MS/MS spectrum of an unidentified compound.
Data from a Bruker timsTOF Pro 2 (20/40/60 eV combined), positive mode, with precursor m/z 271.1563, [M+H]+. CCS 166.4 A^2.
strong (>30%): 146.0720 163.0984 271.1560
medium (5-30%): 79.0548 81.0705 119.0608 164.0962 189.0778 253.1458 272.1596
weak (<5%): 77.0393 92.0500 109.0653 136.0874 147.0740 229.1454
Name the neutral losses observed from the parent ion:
H2O (water) to 253.1458
Anyone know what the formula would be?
C15H18N4O
Canonical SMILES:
Cc1[nH]c2ncnc(NC(=O)C3CC3C3CC3)c2c1C
